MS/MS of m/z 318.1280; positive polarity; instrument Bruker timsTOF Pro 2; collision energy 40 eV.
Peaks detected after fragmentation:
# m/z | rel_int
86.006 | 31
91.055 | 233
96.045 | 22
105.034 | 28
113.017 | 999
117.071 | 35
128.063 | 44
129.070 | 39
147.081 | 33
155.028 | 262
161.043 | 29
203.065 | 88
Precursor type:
[M+H]+
What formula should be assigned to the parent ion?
C16H20N3O2S+
Which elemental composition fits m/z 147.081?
C10H11O+
The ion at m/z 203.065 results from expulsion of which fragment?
C5H9NO2
Give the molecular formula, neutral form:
C16H19N3O2S
Ring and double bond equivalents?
9
Report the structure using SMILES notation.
CC(=O)Nc1nc(CNC2CCOC2c2ccccc2)cs1
Name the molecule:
N-(4-{[(2-phenyloxolan-3-yl)amino]methyl}-1,3-thiazol-2-yl)acetamide
